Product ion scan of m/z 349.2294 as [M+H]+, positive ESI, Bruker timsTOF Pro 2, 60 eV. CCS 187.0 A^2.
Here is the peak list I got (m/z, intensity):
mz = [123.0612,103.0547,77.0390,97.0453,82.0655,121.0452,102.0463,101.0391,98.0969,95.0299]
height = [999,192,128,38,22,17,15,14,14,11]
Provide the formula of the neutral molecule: C20H29FN2O2. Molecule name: 4-{1-[(5-fluoro-2-methylphenyl)methyl]piperidine-4-carbonyl}-2,6-dimethylmorpholine. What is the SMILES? c1(CN2CCC(C(=O)N3CC(C)OC(C)C3)CC2)cc(F)ccc1C.
